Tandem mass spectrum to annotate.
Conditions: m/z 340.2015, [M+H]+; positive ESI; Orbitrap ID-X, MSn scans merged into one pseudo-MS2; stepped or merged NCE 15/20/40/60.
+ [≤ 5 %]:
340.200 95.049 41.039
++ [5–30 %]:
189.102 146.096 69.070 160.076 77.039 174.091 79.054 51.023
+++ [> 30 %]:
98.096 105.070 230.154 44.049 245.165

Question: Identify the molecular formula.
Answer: C20H25N3O2
Question: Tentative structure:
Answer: Cc1ccc(CC(=O)N2CCCC(COc3ncc(C)cn3)C2)cc1
